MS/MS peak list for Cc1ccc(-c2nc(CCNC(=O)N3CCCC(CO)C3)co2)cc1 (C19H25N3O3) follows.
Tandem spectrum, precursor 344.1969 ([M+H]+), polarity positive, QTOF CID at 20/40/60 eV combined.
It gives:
BIG PEAKS: 116.108 [C6H14NO+] 229.098 [C13H13N2O2+]
MID-SIZE PEAKS: 91.055 [C7H7+] 98.097 [C6H12N+] 118.066 [C8H8N+] 119.050 131.086 158.097 [C11H12N+] 186.092 [C12H12NO+] 344.197 [C19H26N3O3+]
SMALL PEAKS: 79.054 [C6H7+] 81.070 [C6H9+] 88.040 116.061 117.070 142.087 [C7H12NO2+] 143.073 [C10H9N+] 144.081 [C10H10N+]
